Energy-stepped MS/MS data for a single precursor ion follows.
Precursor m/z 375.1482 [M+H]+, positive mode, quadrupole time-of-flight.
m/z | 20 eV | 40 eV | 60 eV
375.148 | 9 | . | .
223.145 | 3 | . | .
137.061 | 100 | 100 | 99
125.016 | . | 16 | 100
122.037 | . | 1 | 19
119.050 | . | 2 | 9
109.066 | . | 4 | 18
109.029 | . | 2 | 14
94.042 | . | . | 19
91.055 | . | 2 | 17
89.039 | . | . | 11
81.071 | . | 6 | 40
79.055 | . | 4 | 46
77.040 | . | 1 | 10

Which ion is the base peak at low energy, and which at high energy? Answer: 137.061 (C8H9O2+) and 125.016 (C7H6Cl+), respectively.
{"fragments": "137.061 C8H9O2+, 125.016 C7H6Cl+, 109.066 C7H9O+, 91.055 C7H7+, 89.039 C7H5+, 81.071 C6H9+, 79.055 C6H7+", "formula": "C20H23ClN2O3", "smiles": "CC(C)c1occc1C(=O)N1CCN(C(=O)Cc2ccccc2Cl)CC1"}
